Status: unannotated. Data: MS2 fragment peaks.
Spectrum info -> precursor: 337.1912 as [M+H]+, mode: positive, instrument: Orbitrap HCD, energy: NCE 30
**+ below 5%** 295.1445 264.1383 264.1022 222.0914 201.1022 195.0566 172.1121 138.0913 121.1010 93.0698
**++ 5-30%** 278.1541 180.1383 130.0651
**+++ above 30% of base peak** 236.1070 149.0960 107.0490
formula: C21H24N2O2
smiles: CC(C)Oc1cccc(CN(C)C(=O)Cc2c[nH]c3ccccc23)c1
